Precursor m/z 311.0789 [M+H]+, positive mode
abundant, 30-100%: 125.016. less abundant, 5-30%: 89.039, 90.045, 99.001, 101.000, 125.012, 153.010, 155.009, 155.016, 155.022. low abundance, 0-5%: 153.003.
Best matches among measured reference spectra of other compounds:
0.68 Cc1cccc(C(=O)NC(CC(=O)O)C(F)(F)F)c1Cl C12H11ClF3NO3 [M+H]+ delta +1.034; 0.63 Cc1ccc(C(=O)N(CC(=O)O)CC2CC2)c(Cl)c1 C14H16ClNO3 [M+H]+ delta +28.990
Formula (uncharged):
C14H15ClN2O4
Composition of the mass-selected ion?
C14H16ClN2O4+
What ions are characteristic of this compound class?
125.016 = chlorobenzyl
Which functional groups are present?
carboxylic acid; amide; benzene ring; piperazine; aryl chloride
SMILES:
Cc1cccc(C(=O)N2CCN(C(=O)C(=O)O)CC2)c1Cl
MS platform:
Bruker timsTOF Pro 2
Collision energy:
60 eV
CCS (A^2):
168.8
